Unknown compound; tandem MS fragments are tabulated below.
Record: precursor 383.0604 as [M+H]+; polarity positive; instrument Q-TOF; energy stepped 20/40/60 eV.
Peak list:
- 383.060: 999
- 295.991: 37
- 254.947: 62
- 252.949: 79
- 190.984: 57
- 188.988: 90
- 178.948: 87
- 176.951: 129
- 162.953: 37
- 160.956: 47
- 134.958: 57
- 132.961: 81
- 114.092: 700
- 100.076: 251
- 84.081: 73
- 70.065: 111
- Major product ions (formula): 295.991 C10H12Cl2NO3S+, 252.949 C8H7Cl2O3S+, 160.956 C6H3Cl2O+, 132.961 C5H3Cl2+, 114.092 C6H12NO+, 100.076 C5H10NO+, 84.081 C5H10N+, 70.065 C4H8N+
- Write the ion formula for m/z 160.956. C6H3Cl2O+
- Which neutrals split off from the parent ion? C4H9NO (morpholine) to 295.991
- Empirical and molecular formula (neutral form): C14H20Cl2N2O4S
- How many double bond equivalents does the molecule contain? 5
- What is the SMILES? CCOc1cc(Cl)c(S(=O)(=O)NCCN2CCOCC2)cc1Cl
